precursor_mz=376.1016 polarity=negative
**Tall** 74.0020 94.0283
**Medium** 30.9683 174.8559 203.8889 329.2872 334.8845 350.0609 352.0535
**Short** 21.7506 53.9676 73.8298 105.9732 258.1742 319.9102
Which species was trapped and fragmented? [M-H]-. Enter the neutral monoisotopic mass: 377.1100. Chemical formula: C17H14F3N5O2. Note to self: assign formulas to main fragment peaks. 94.0283 C5H4NO-. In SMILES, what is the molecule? n1nc(OC)ccc1-n1ncc(C(=O)Nc2cccc(C)c2)c1C(F)(F)F. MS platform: Bruker timsTOF Pro 2. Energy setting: 60 eV. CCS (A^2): 196.3.
